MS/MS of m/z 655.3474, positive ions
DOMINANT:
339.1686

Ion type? [2M+Na]+. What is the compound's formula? C18H24N2O3. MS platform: Bruker timsTOF Pro 2. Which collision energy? 60 eV. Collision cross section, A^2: 257.7.
